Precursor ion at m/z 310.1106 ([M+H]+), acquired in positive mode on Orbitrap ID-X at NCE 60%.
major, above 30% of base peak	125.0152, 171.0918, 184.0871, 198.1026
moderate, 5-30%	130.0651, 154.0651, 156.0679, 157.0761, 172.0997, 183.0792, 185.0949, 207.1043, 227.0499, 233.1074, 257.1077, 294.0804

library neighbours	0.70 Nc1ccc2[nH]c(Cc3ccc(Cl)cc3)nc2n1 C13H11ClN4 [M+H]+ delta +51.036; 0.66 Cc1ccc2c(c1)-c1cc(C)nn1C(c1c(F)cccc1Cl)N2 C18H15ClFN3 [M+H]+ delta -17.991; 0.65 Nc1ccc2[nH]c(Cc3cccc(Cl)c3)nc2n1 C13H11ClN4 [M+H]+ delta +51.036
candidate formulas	C18H16ClN3 (+0.2 ppm), C9H18F3NO7 (-0.7 ppm), C16H15N5S (-4.8 ppm); 21 CHNOPSFCl formulas within 5 ppm
formula	C18H16ClN3
precursor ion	C18H17ClN3+
fragments	257.1077 C18H13N2+, 198.1026 C12H12N3+, 184.0871 C11H10N3+, 183.0792 C11H9N3+, 172.0997 C11H12N2+, 171.0918 C11H11N2+, 157.0761 C10H9N2+, 125.0152 C7H6Cl+
diagnostic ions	125.0152 = chlorobenzyl
groups	aniline nitrogen, benzene ring, pyrazole, aryl chloride
smiles	Cc1cc2n(n1)C(c1ccc(Cl)cc1)Nc1c(C)cccc1-2
